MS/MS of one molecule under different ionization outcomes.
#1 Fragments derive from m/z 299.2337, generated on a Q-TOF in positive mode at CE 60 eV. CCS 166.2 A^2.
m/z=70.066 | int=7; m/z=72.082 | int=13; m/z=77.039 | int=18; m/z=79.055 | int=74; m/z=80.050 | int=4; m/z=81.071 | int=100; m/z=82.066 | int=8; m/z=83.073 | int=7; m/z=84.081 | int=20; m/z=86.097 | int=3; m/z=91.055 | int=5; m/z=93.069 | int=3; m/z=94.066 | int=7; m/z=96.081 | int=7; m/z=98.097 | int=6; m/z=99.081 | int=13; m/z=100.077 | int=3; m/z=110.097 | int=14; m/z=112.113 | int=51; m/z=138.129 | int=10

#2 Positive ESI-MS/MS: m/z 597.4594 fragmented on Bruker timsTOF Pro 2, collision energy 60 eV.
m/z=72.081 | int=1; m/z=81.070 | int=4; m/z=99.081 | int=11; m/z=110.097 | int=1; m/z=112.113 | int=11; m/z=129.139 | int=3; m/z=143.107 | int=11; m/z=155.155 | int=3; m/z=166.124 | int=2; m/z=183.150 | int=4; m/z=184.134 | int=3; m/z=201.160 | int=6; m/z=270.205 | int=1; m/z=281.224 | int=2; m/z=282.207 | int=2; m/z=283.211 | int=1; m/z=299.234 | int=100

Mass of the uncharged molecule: 298.2264 from 299.2337 as [M+H]+, 298.2261 from 597.4594 as [2M+H]+.
Which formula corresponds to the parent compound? C16H30N2O3. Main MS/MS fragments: from the [M+H]+ precursor, 112.113 C7H14N+, 84.081 C5H10N+, 81.071 C6H9+, 79.055 C6H7+, 77.039 C6H5+. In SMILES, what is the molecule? CC(OCC1CCCCO1)C(=O)N1CCCC(C(C)N)C1.
